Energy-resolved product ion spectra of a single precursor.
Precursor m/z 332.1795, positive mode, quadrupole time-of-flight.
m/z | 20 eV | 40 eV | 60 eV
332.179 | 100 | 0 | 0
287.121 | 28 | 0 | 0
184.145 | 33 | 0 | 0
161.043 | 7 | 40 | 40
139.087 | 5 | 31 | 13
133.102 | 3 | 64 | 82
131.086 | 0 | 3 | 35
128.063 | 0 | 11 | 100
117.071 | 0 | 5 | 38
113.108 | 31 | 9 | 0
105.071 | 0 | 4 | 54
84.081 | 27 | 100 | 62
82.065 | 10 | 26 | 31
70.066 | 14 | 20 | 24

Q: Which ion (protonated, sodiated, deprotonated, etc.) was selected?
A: [M+H]+
Q: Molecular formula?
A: C18H25N3OS
Q: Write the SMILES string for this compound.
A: CCNC(=O)N1CCC(NCCc2csc3ccccc23)CC1
